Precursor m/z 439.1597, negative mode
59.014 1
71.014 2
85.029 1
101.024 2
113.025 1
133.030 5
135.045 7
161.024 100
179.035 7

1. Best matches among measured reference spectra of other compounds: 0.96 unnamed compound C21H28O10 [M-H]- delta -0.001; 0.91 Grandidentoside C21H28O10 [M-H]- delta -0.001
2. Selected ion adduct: [M-H]-
3. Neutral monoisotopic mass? 440.1682
4. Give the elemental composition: C21H28O10
5. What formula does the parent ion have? C21H27O10-
6. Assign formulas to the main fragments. 179.035 C9H7O4-, 161.024 C9H5O3-, 135.045 C8H7O2-, 133.030 C8H5O2-
7. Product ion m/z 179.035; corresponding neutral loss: C12H20O6
8. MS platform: Orbitrap ID-X
9. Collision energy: 45% (normalized)
